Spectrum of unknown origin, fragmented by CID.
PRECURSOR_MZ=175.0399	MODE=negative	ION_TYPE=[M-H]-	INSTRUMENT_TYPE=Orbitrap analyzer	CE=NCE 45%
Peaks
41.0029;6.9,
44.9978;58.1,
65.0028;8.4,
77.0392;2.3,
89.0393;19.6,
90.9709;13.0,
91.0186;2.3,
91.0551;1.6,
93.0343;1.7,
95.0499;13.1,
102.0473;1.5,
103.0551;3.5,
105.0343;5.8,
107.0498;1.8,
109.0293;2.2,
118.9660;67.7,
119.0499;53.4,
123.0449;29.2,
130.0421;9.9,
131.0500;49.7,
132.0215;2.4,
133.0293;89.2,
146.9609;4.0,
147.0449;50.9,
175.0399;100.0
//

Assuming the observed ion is [M-H]-, M is 175.0399 + 1.0073 = 176.0472 Da.
Note: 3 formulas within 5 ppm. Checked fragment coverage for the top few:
C8H10F2S +0.3 ppm, 6%
C10H8O3 -1.0 ppm, 83%
C5H9ClN4O +3.9 ppm, 3%
With C10H8O3, the peak at m/z 133.0293 becomes C8H5O2-; with C8H10F2S it stays unassigned.
Fragment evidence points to C10H8O3; deviation -1.0 ppm, 7 rings plus double bonds.
Peak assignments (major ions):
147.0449 C9H7O2-, loss of carbon monoxide (CO)
133.0293 C8H5O2-, loss of C2H2O
131.0500 C9H7O-, loss of CO2
130.0421 C9H6O-, loss of CHO2
119.0499 C8H7O-, loss of C2O2
103.0551 C8H7-, loss of C2O3
Structural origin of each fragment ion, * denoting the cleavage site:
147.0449 *c1ccc2c(*)cc(=O)oc2c1
Answer: 4-methylumbelliferone; C10H8O3; Cc1cc(=O)oc2cc(O)ccc12
Biosynthetic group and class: Shikimates and Phenylpropanoids > Coumarins > Simple coumarins
